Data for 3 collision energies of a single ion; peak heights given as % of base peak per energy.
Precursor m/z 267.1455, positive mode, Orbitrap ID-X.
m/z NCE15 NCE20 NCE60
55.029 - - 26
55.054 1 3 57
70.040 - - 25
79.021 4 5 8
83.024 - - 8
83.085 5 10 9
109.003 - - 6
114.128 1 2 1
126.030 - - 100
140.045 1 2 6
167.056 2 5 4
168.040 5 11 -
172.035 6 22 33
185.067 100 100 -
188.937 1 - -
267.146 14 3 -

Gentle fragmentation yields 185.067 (C6H9N4O3+) as the main ion, while stronger fragmentation makes 126.030 (C4H4N3O2+) the main ion.
ADDUCT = [M+H]+
FORMULA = C12H18N4O3
SMILES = CN(C(=O)c1[nH]c(=O)[nH]c(=O)c1N)C1CCCCC1
